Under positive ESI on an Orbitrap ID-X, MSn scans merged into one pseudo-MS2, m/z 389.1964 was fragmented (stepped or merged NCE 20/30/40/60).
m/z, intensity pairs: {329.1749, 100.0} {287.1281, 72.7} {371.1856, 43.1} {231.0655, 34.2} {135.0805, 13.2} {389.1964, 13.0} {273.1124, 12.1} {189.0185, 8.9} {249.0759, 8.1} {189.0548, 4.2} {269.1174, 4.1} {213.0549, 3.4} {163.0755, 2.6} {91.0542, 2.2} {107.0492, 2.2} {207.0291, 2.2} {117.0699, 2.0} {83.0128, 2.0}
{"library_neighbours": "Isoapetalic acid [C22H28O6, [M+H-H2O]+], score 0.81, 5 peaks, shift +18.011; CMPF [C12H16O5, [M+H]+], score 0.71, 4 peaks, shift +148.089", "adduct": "[M+H]+", "neutral_mass": "388.1886", "formula": "C22H28O6", "rdbe": "9", "groups": "carboxylic acid, ketone, phenol, benzene ring", "smiles": "CCCC(CC(=O)O)c1c(O)c2c(c3c1OC(C)(C)C=C3)OC(C)C(C)C2=O", "name": "Calolongic acid", "reported_from": "Calophyllum recedens, Calophyllum pinetorum, Calophyllum membranaceum and others"}
